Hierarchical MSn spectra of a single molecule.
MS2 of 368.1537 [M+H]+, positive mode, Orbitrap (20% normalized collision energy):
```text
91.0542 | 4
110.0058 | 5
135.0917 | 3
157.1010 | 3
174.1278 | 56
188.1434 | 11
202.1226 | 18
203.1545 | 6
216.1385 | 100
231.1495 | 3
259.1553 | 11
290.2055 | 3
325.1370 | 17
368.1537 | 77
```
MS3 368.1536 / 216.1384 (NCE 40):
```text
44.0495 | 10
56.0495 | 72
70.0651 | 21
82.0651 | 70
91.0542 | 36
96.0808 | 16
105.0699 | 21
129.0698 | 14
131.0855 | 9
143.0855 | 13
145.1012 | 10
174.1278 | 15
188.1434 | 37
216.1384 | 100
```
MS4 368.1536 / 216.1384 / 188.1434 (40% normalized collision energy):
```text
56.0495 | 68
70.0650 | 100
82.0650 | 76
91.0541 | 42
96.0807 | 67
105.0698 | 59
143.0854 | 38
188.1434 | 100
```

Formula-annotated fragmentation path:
C19H22N5OS+, minus C5H4N4S gives C14H18NO+, minus CO gives C13H18N+
Formula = C19H21N5OS
Smiles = O=C(Cn1nnnc1-c1ccsc1)N1CCC(Cc2ccccc2)CC1
